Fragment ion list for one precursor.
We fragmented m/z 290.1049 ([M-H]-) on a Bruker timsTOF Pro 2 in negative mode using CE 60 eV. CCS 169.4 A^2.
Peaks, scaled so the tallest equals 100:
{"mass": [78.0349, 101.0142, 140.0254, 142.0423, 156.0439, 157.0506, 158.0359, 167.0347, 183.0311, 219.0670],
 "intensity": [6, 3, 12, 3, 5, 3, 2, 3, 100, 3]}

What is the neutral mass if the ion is [M-H]-? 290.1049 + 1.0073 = 291.1122 Da.
Elemental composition C16H13N5O (+0.6 ppm, RDBE 13), picked from 29 formulas within 10 ppm.
Peak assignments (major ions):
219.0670 C13H7N4-, loss of C3H5NO
183.0311 C9H3N4O-, loss of C7H9N
140.0254 C8H2N3-, loss of C8H10N2O
101.0142 C6HN2-, loss of C10H11N3O
78.0349 C5H4N-, loss of C11H8N4O
ID: CCn1c(NC(=O)c2ccncc2)nc2cc(C#N)ccc21  FORMULA: C16H13N5O
